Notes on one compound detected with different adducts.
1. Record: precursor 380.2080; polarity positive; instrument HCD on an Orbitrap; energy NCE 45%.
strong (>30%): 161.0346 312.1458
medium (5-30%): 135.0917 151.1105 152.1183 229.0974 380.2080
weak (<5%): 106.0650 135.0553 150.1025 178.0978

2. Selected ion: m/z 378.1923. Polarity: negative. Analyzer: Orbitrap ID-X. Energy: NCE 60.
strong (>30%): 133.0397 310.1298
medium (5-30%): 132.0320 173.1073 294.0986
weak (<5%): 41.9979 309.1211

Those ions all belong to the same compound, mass 379.2007 from 380.2080 as [M+H]+; 379.1996 from 378.1923 as [M-H]-.
Question: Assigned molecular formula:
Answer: C21H25N5O2
Question: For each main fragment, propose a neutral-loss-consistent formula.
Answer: from the [M+H]+ precursor, 312.1458 C16H18N5O2+; 229.0974 C13H13N2O2+; 161.0346 C8H5N2O2+; 152.1183 C8H14N3+; 135.0917 C8H11N2+
Question: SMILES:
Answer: n1(C2CCCC2)c(=O)[nH]c2cc(C(=O)NCc3ccnc(N(C)C)c3)ccc21
